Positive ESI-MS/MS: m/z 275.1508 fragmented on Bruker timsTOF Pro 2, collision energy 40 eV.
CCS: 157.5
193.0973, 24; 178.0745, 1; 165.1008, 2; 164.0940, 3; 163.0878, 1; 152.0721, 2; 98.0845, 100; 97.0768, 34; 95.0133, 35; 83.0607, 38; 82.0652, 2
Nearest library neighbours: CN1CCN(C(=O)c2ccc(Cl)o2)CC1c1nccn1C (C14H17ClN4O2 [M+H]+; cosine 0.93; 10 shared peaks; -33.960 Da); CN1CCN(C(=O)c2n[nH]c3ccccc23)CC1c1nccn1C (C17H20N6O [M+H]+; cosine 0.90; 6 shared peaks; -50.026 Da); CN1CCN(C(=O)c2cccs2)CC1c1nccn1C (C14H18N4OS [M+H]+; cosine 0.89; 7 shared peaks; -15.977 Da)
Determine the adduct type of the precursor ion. [M+H]+
Neutral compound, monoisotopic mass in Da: 274.1430
Proposed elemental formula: C14H18N4O2
Formula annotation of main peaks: 98.0845 C5H10N2+; 95.0133 C5H3O2+; 83.0607 C4H7N2+
Unsaturation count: 8
In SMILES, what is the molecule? CN1CCN(C(=O)c2ccco2)CC1c1nccn1C
